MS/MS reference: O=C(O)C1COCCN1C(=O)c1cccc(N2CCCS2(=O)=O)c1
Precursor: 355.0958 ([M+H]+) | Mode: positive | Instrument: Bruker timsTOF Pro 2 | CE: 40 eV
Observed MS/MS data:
+++, 30-100% | 224.038 [C10H10NO3S+]
++, 5-30% | 104.050 [C7H6N+], 132.081 [C9H10N+], 196.043 [C9H10NO2S+]
+, 0-5% | 105.070, 117.058 [C8H7N+], 132.045 [C8H6NO+], 146.061 [C9H8NO+], 147.068 [C9H9NO+]
